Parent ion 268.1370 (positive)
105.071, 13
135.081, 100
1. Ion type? [M+H]+
2. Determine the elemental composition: C14H21NO2S
3. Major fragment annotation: 135.081 C9H11O+, 105.071 C8H9+
4. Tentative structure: COc1ccc(C)cc1CSCC(=O)NC(C)C
5. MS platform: Bruker timsTOF Pro 2
6. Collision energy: 20 eV
7. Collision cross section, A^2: 162.0
